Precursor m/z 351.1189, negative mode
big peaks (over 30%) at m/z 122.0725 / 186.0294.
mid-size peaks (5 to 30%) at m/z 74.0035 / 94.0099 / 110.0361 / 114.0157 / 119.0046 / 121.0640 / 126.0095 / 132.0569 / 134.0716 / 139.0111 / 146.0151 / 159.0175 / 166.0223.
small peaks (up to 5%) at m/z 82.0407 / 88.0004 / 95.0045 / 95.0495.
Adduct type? [M-H]-. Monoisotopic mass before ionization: 352.1259. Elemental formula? C15H15F3N6O. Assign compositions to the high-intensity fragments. 186.0294 C7H3F3N3-, 166.0223 C7H2F2N3-, 146.0151 C7HFN3-, 134.0716 C7H8N3-, 122.0725 C6H8N3-. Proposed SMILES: Cc1nnc(C2OCCC2CNc2ccc(C(F)(F)F)c(C#N)n2)[nH]1. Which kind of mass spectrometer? Bruker timsTOF Pro 2. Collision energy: 60 eV. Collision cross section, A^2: 180.5.
